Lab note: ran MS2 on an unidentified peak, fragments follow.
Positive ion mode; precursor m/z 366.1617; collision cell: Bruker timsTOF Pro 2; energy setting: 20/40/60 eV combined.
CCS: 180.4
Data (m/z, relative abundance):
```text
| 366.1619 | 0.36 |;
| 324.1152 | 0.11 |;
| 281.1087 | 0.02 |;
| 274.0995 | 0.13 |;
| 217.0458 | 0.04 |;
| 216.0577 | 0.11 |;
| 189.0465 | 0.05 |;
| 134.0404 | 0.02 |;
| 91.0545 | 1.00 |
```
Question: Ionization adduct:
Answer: [M+H]+
Question: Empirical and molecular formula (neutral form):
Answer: C21H20FN3O2
Question: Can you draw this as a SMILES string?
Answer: CC(C)N(Cc1ccccc1)C(=O)c1nn(-c2ccc(F)cc2)ccc1=O
